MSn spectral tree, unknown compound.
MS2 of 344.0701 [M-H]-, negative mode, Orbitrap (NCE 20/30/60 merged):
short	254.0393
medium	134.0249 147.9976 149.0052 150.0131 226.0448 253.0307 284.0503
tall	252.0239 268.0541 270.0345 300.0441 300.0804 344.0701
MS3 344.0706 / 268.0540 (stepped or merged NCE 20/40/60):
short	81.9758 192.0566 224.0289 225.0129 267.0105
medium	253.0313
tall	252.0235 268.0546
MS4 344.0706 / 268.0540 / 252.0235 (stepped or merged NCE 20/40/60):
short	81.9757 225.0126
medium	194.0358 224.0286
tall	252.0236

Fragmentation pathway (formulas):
C16H14N3O4S-, minus C2H4O3 gives C14H10N3OS-, minus CH4 gives C13H6N3OS-
FORMULA: C16H15N3O4S
SMILES: COc1ccc(CNc2ncnc3c(C(=O)O)csc23)c(OC)c1
